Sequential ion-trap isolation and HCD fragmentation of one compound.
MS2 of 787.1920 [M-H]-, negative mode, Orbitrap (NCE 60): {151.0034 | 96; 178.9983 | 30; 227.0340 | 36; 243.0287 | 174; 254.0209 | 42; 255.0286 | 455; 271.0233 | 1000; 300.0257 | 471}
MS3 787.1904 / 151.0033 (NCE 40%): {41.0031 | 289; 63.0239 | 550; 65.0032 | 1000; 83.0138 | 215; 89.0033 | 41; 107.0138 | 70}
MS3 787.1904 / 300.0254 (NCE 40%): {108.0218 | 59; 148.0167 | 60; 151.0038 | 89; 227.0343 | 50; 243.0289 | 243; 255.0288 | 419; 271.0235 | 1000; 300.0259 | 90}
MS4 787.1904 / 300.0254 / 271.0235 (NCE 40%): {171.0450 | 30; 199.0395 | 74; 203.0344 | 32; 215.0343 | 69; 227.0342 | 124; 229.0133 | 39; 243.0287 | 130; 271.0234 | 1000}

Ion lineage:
C33H39O22-, minus C18H31O15 gives C15H8O7-, minus CHO gives C14H7O6-
- Which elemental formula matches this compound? C33H40O22
- Compound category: Flavonoids / Flavonoid glycosides
- Any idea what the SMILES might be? c12c(O)cc(O)cc1oc(-c1ccc(O)c(O)c1)c(OC1OC(CO)C(O)C(O)C1OC1OC(CO)C(O)C(O)C1OC1OC(CO)C(O)C(O)C1O)c2=O
- Where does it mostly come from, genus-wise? Pisum
